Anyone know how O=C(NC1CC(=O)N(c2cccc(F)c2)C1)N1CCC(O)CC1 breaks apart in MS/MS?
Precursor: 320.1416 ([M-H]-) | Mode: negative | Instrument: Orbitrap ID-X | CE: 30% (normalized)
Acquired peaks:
High, >30% at m/z 41.9980 [CNO-], 176.0508.
Mid, 5-30% at m/z 143.0817 [C6H11N2O2-], 177.0460, 320.1402 [C16H19FN3O3-].
Low, <5% at m/z 110.0404 [C6H5FN-], 134.0404 [C8H5FN-], 219.0566, 278.1301 [C14H17FN3O2-].
